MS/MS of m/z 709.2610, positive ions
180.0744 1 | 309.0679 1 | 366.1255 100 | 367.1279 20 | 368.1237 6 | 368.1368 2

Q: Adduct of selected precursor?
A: [2M+Na]+
Q: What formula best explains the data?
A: C18H21N3O2S
Q: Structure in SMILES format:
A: O=C(CNC(=O)NC1CC1)NC(Cc1ccccc1)c1cccs1
Q: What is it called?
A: 2-[(cyclopropylcarbamoyl)amino]-N-[2-phenyl-1-(thiophen-2-yl)ethyl]acetamide
Q: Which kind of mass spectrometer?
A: Bruker timsTOF Pro 2
Q: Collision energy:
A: stepped 20/40/60 eV
Q: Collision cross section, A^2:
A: 262.6
